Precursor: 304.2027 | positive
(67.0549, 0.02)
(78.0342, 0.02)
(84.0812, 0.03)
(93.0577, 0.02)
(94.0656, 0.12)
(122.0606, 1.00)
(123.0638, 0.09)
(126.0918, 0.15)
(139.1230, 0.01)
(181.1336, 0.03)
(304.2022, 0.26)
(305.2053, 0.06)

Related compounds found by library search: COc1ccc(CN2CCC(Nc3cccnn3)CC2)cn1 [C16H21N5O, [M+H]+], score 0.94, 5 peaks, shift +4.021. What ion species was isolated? [M+H]+. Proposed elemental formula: C17H25N3O2. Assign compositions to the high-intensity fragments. 126.0918 C7H12NO+; 122.0606 C7H8NO+; 94.0656 C6H8N+. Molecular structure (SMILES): COc1ccc(CN2CCCC2CN(C(C)=O)C2CC2)cn1. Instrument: Bruker timsTOF Pro 2. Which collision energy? 20/40/60 eV combined. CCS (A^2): 170.4.
